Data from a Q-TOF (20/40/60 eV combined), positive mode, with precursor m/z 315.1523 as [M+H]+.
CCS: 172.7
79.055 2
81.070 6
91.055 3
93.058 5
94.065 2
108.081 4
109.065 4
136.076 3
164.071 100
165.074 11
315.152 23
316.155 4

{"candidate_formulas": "C17H24ClFO2 (+0.4 ppm), C10H24ClFN6S (-1.7 ppm), C15H20F2N2O3 (+2.6 ppm), C16H27O2PS (-6.1 ppm), C12H27ClN2O3S (+6.2 ppm); 39 CHNOPSFCl formulas within 10 ppm", "formula": "C15H20F2N2O3", "fragments": "164.071 C9H10NO2+, 108.081 C7H10N+, 93.058 C6H7N+", "smiles": "c1(C(=O)N2CCC(O)(C(F)F)CC2)cc(C)c(CC)nc1O"}
